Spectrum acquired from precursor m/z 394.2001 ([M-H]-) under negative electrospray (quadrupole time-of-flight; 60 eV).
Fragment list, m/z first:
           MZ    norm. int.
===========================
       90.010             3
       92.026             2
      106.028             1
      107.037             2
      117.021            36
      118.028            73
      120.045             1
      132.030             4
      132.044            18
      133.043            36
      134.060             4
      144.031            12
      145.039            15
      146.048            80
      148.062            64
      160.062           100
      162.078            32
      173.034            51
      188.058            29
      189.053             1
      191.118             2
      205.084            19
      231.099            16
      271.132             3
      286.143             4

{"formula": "C20H25N7O2", "smiles": "COc1ccccc1N1CCC(NC(=O)CN(C)c2ncnc3nc[nH]c23)CC1", "name": "N-[1-(2-methoxyphenyl)piperidin-4-yl]-2-[methyl(7H-purin-6-yl)amino]acetamide"}
